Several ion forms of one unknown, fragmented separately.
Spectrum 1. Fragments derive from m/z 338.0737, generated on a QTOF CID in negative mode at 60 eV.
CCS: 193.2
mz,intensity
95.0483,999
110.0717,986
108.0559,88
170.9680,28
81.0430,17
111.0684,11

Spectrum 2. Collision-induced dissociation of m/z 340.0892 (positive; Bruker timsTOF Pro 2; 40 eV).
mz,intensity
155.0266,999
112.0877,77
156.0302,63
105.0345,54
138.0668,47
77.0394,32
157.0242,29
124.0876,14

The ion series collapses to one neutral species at 339.0810 from 338.0737 as [M-H]-; 339.0819 from 340.0892 as [M+H]+.
{"formula": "C15H18ClN3O2S", "fragments": "from the [M+H]+ precursor, 155.0266 C6H7N2OS+; 138.0668 C6H8N3O+; 112.0877 C5H10N3+; 105.0345 C7H5O+; 77.0394 C6H5+", "smiles": "COc1ccc(CSCC(=O)Nc2cc(C)nn2C)cc1Cl"}
